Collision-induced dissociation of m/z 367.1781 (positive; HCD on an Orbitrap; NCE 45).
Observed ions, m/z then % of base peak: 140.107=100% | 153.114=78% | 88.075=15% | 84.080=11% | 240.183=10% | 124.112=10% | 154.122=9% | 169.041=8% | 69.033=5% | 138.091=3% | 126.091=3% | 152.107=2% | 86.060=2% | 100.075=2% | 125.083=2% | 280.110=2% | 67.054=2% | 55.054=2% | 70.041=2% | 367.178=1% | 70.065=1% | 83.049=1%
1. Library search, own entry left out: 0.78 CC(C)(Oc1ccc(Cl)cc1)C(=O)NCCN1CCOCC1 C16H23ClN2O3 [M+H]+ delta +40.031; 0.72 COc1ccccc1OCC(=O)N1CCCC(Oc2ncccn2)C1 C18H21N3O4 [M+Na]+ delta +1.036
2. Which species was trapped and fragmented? [M+H]+
3. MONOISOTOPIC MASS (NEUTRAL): 366.1710
4. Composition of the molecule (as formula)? C19H27ClN2O3
5. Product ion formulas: 240.183 C13H24N2O2+, 153.114 C9H15NO+, 140.107 C8H14NO+, 88.075 C4H10NO+, 84.080 C5H10N+
6. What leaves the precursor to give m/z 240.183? C6H4ClO
7. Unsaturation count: 7
8. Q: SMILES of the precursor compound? CC(C)(Oc1ccc(Cl)cc1)C(=O)NCC1(N2CCOCC2)CCC1
